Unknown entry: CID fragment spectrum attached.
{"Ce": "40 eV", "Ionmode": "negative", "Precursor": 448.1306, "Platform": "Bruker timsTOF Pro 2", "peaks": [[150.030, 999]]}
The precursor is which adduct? [M-H]-. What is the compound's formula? C21H25Cl2N5O2. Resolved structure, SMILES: c1(Cl)ccc(CN2CCC3(CCCN(C(=O)NCc4nccc(=O)[nH]4)C3)C2)cc1Cl.
